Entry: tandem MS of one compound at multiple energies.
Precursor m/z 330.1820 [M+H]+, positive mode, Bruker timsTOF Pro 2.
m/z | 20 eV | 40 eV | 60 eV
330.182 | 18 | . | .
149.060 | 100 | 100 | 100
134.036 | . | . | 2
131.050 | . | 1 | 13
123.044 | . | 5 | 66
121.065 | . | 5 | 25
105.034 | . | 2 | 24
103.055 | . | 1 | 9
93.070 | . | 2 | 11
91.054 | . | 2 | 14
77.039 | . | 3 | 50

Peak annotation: 149.060 C9H9O2+, 131.050 C9H7O+, 123.044 C7H7O2+, 121.065 C8H9O+, 105.034 C7H5O+, 93.070 C7H9+, 91.054 C7H7+, 77.039 C6H5+
Which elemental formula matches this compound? C18H23N3O3
Proposed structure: Cc1cnn(CC2CN(Cc3ccc4c(c3)OCCO4)CCO2)c1
